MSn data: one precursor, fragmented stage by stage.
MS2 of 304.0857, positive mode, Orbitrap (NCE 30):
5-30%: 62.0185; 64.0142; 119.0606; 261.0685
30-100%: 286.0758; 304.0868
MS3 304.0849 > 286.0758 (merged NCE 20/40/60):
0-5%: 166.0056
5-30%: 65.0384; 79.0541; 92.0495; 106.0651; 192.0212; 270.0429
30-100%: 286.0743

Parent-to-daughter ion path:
C15H15ClN3O2+ -(H2O)-> C15H13ClN3O+
{"adduct": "[M+H]+", "formula": "C15H14ClN3O2", "smiles": "COc1ccc(Cl)cc1NC(=O)c1cc(C2CC2)ncn1"}
